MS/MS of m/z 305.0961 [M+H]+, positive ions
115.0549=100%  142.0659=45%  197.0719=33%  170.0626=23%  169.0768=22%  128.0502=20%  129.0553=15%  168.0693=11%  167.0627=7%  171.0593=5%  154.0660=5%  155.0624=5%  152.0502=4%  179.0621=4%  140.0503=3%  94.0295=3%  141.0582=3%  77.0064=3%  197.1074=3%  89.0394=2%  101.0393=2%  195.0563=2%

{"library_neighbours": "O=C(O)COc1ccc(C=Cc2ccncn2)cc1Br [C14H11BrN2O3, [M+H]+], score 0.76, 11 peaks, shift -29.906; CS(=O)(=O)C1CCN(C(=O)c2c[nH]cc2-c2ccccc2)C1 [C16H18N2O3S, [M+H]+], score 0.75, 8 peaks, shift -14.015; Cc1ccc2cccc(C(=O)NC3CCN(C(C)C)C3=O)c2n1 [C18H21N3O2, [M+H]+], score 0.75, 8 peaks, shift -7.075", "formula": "C15H16N2O3S", "smiles": "COC(=O)c1cnc2ccccc2c1N1CCS(=O)CC1", "instrument": "Bruker timsTOF Pro 2", "collision_energy": "60 eV", "ccs": "167.2"}
